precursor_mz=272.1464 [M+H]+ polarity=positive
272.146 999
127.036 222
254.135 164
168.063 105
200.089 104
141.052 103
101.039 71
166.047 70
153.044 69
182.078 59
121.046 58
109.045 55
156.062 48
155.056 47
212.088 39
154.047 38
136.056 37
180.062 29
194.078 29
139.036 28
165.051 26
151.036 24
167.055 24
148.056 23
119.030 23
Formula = C14H19F2NO2
Fragments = 254.135 C14H18F2NO+, 200.089 C10H12F2NO+, 168.063 C9H8F2N+, 141.052 C8H7F2+, 127.036 C7H5F2+
Smiles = CCC(O)CN1CCOC(c2ccc(F)cc2F)C1
Instrument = Bruker timsTOF Pro 2
Collision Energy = stepped 20/40/60 eV
Ccs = 160.9
